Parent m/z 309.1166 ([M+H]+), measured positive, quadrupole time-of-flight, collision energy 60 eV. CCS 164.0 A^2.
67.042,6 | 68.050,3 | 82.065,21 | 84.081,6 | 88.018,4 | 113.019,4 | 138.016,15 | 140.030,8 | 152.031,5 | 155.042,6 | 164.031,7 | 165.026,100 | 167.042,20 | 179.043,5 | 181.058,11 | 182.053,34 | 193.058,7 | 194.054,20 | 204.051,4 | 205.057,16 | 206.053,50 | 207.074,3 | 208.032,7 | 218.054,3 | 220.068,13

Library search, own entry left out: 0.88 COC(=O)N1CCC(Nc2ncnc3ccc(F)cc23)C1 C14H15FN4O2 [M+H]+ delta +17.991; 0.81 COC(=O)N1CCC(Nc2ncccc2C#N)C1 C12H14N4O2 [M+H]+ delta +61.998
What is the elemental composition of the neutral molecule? C14H14F2N4O2
Main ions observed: 206.053 C10H6F2N3+; 194.054 C9H6F2N3+; 182.053 C8H6F2N3+; 165.026 C8H3F2N2+; 82.065 C5H8N+
How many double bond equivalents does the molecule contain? 9
Common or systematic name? methyl 3-[(6,7-difluoroquinazolin-4-yl)amino]pyrrolidine-1-carboxylate
Identify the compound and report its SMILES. Fc1cc2c(NC3CCN(C(=O)OC)C3)ncnc2cc1F
